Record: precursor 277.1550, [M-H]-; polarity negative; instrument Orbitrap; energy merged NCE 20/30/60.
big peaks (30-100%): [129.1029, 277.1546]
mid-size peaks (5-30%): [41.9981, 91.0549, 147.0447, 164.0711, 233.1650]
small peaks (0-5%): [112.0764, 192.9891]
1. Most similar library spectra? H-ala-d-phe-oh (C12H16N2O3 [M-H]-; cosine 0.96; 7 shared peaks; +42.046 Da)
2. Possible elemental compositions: C10H23ClN6O (+0.3 ppm), C9H23N6O2P (+1.0 ppm), C13H24F2N2S (-2.0 ppm), C15H22N2O3 (-2.8 ppm), C15H25ClF2 (+3.6 ppm); 6 CHNOPSFCl formulas within 5 ppm
3. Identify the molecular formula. C15H22N2O3
4. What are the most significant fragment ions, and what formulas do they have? 233.1650 C14H21N2O-, 164.0711 C9H10NO2-, 147.0447 C9H7O2-, 129.1029 C6H13N2O-, 91.0549 C7H7-
5. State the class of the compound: Amino acids, peptides, and analogues
6. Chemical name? H-leu-phe-oh
7. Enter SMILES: CC(C)CC(N)C(=O)NC(Cc1ccccc1)C(=O)O
